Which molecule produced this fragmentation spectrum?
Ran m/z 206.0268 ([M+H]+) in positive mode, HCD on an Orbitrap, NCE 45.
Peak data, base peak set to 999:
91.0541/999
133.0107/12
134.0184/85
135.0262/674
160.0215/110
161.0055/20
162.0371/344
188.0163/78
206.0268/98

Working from [M+H]+: M = 206.0268 - 1.0073 = 205.0195 Da.
At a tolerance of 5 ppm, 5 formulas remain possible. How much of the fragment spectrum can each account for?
C10H7NO2S -1.1 ppm, 100%
C4H6F3NO5 -1.4 ppm, 24%
C8HF2N5 -2.3 ppm, 0%
The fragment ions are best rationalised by C10H7NO2S (delta -1.1 ppm, RDBE 8).
Here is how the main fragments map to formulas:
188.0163 C10H6NOS+, loss of water (H2O)
162.0371 C9H8NS+, loss of carbon dioxide (CO2)
160.0215 C9H6NS+, loss of formic acid (or H2O + CO) (CH2O2)
Annotated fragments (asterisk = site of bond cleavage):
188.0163 *C(=O)c1ccc(-c2cscn2)cc1
162.0371 *c1ccc(-c2cscn2)cc1
160.0215 *c1ccc(-c2cscn2)cc1
What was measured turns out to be O=C(O)c1ccc(-c2cscn2)cc1, i.e. C10H7NO2S.
